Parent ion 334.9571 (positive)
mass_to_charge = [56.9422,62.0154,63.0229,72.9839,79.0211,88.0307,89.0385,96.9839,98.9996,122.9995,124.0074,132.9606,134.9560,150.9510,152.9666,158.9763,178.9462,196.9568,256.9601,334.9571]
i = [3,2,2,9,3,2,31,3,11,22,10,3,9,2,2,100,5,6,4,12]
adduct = [M+H]+
formula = C12H9Cl3N2OS
smiles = O=C(CCl)N=c1sccn1Cc1ccc(Cl)cc1Cl
instrument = Orbitrap ID-X, MSn scans merged into one pseudo-MS2
collision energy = merged NCE 20/30/40/60
